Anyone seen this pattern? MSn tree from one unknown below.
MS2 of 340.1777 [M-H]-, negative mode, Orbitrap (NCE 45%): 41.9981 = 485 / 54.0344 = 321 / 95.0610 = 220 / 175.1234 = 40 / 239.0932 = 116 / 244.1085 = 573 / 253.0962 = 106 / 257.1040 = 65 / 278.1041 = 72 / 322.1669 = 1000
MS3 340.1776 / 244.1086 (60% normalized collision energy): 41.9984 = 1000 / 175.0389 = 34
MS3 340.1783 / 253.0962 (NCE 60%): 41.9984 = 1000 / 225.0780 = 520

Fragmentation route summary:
C18H22N5O2-, minus C5H8N2 gives C13H14N3O2-
C18H22N5O2-, minus C5H11O gives C13H11N5O-
What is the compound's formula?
C18H23N5O2
Identify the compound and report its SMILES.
Cc1cc(C(=O)Nc2ccc(C(N)=O)c(N3CCCCC3)c2)n(C)n1
